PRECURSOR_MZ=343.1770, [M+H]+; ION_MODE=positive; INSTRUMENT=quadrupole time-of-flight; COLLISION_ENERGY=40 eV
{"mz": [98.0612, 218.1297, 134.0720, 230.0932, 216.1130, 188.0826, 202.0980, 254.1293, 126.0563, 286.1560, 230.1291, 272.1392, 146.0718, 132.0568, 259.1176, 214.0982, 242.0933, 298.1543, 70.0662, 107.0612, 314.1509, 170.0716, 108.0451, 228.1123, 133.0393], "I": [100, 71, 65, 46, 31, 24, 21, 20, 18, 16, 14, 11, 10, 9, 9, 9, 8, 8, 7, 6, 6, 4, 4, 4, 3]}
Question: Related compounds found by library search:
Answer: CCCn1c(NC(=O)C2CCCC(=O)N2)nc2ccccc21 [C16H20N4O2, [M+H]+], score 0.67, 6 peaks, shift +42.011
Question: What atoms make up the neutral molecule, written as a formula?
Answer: C18H22N4O3
Question: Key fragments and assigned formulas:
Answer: 218.1297 C12H16N3O+; 134.0720 C7H8N3+; 98.0612 C5H8NO+
Question: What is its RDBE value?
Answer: 10
Question: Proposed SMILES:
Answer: CC(C)(C)c1nc(-c2ccc(NC(=O)C3CCC(=O)NC3)cc2)no1
